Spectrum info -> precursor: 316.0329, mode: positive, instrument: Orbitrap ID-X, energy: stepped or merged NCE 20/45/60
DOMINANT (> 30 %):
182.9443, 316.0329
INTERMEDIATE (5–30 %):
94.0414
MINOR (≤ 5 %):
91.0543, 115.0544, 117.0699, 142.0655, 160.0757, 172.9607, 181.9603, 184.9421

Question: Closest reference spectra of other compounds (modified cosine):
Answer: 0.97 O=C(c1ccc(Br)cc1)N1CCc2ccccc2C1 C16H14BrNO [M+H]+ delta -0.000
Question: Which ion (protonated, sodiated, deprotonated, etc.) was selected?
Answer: [M+H]+
Question: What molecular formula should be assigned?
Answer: C16H14BrNO
Question: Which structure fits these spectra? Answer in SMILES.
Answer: O=C(c1ccccc1Br)N1CCc2ccccc2C1
